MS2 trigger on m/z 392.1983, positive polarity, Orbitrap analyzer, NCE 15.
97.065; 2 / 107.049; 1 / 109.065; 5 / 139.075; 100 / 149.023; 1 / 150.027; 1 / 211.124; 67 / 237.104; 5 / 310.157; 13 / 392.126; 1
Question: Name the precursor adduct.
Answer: [M+H]+
Question: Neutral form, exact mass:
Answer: 391.1907
Question: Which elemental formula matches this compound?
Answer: C20H26FN3O4
Question: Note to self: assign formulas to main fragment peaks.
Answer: 310.157 C15H21FN3O3+, 237.104 C12H14FN2O2+, 211.124 C11H16FN2O+, 139.075 C8H11O2+, 109.065 C7H9O+
Question: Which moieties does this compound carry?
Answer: methoxy, aniline nitrogen, urea, benzene ring, piperazine, furan, aryl fluoride
Question: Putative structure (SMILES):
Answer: COCC(NC(=O)N1CCN(c2ccc(F)c(OC)c2)CC1)c1ccc(C)o1
